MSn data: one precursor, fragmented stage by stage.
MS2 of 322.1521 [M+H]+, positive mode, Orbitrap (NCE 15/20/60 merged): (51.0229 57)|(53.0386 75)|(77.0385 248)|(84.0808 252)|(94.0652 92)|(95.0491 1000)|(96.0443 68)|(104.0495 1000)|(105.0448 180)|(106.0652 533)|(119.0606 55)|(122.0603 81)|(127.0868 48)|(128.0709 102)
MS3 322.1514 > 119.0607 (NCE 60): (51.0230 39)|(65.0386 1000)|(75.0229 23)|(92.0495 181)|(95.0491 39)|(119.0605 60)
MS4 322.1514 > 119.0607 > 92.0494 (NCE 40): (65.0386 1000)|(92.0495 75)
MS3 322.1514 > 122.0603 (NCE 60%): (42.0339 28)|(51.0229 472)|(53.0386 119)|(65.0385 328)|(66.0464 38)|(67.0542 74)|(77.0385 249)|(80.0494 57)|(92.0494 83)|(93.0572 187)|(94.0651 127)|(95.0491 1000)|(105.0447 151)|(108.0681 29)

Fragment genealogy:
C14H20N5O4+ -(C7H13N3O4)-> C7H7N2+ -(CHN)-> C6H6N+
C14H20N5O4+ -(C7H12N4O3)-> C7H8NO+
formula: C14H19N5O4
smiles: [N-]=[N+]=Nc1ccccc1COC(=O)NCCCCC(N)C(=O)O
